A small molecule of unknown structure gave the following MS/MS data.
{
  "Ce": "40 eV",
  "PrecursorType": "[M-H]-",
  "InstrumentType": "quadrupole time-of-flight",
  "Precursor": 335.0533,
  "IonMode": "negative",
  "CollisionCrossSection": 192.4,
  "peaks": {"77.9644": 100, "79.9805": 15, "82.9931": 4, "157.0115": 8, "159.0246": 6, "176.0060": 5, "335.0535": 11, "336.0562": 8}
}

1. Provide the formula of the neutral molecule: C15H16N2O3S2
2. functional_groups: amide, sulfonamide, benzene ring, thiophene
3. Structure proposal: c1c(C(=O)N(CC2CC2)c2ccccc2)csc1S(N)(=O)=O
